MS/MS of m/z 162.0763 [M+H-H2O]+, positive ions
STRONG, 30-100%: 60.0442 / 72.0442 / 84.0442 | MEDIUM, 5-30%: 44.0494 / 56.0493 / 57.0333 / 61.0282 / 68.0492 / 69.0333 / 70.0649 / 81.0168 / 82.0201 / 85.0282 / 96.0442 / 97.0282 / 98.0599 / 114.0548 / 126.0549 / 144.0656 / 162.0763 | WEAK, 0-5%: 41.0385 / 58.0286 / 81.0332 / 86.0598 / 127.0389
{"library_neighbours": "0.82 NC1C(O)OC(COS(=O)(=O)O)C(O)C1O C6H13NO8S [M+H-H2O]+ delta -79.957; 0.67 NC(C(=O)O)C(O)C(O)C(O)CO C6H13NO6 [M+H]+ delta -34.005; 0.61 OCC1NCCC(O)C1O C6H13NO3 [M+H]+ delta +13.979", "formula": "C6H13NO5", "class": "Organooxygen compounds / Carbohydrates and carbohydrate conjugates", "groups": "aldehyde, alcohol, primary amine", "smiles": "NC(C=O)C(O)C(O)C(O)CO", "reported_from": "Escherichia coli", "instrument": "Orbitrap ID-X", "collision_energy": "NCE 30"}
